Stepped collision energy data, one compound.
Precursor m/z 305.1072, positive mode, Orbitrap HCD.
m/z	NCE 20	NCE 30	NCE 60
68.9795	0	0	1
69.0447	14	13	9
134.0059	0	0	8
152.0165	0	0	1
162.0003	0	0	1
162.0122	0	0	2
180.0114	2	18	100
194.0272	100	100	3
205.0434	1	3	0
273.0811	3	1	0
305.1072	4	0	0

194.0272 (C9H8NO2S+) is most intense at low collision energy but is overtaken by 180.0114 (C8H6NO2S+) at high collision energy.
- Anyone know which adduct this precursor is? [M+H]+
- Assign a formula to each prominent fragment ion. 194.0272 C9H8NO2S+, 180.0114 C8H6NO2S+, 69.0447 C3H5N2+
- Provide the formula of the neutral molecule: C14H16N4O2S
- Assigned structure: COC(=O)c1cc2cc(CNCCn3ccnc3)sc2[nH]1
